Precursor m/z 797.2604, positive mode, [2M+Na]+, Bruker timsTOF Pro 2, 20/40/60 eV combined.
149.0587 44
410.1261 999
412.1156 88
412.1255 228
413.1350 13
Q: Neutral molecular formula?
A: C20H22ClN3O3
